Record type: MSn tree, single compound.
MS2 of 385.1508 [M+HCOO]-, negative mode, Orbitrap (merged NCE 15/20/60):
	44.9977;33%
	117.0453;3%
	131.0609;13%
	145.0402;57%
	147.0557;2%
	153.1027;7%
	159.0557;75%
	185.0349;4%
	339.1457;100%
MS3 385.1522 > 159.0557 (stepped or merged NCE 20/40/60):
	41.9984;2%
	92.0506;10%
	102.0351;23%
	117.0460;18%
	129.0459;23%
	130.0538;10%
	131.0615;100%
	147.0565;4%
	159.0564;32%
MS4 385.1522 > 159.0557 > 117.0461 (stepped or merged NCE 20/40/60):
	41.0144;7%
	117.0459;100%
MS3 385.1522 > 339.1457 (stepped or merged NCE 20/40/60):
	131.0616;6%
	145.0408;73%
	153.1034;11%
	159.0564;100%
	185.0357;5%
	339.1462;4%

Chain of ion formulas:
C19H21N4O5- -(C10H14N2O4)-> C9H7N2O- -(C2H2O)-> C7H5N2-
C19H21N4O5- -(CH2O2)-> C18H19N4O3-
Neutral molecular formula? C18H20N4O3. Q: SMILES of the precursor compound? O=C(NC1CC1)C1CCCN1C(=O)Cn1c(=O)cnc2ccccc21.
